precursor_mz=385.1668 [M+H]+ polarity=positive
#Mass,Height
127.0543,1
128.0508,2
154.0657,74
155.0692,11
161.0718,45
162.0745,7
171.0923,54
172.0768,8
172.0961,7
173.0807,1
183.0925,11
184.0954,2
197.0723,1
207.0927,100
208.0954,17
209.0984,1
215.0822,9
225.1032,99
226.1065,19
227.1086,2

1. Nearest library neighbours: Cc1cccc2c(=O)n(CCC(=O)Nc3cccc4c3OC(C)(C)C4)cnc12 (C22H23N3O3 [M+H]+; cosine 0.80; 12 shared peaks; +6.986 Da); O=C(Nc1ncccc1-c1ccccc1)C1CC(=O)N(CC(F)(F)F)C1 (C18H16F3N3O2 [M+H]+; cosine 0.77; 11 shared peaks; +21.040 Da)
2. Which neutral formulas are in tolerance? C23H20N4O2 (+2.3 ppm), C19H25FO7 (+2.8 ppm), C13H24N10S2 (-8.2 ppm); 100 CHNOPSFCl formulas within 10 ppm
3. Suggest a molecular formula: C23H20N4O2
4. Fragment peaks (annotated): 225.1032 C14H13N2O+; 215.0822 C12H11N2O2+; 207.0927 C14H11N2+; 183.0925 C12H11N2+; 172.0768 C11H10NO+; 171.0923 C11H11N2+; 161.0718 C9H9N2O+; 154.0657 C11H8N+
5. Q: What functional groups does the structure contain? amide, benzene ring, pyridine, pyrimidine
6. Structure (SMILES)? Cc1cccc2c(=O)n(CCC(=O)Nc3ccc(-c4ccccc4)cn3)cnc12
7. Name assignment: 3-(8-methyl-4-oxo-3,4-dihydroquinazolin-3-yl)-N-(5-phenylpyridin-2-yl)propanamide
8. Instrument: Bruker timsTOF Pro 2
9. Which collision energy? 40 eV
10. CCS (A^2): 199.7
